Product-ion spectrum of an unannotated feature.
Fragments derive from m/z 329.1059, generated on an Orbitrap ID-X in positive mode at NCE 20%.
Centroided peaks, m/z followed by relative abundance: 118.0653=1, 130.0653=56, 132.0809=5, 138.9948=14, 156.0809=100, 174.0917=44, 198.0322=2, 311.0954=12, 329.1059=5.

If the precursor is [M+H]+, then M = 329.1059 - 1.0073 = 328.0986 Da.
For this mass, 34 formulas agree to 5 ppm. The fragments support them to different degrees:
C14H18FN2O4P -0.6 ppm, 100%
C18H17ClN2O2 +2.3 ppm, 100%
C17H17N2O3P +2.9 ppm, 100%
Tie-break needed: C18H17ClN2O2 = C17H17N2O3P on fragment coverage. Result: C18H17ClN2O2 (+2.3 ppm, RDBE 11).
Reading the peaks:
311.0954 C18H16ClN2O+, loss of water (H2O)
174.0917 C11H12NO+, loss of C7H6ClNO
156.0809 C11H10N+, loss of C7H8ClNO2
138.9948 C7H4ClO+, loss of C11H14N2O
132.0809 C9H10N+, loss of C9H8ClNO2
130.0653 C9H8N+, loss of C9H10ClNO2; indolylmethyl (quinolinium)
Substructures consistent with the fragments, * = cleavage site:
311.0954 *CC(Cc1c[nH]c2ccccc12)NC(=O)c1ccc(Cl)cc1
174.0917 *C(CO)Cc1c[nH]c2ccccc12
156.0809 *CC(*)Cc1c[nH]c2ccccc12
138.9948 *C(=O)c1ccc(Cl)cc1
It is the C18H17ClN2O2 compound drawn as O=C(NC(CO)Cc1c[nH]c2ccccc12)c1ccc(Cl)cc1.
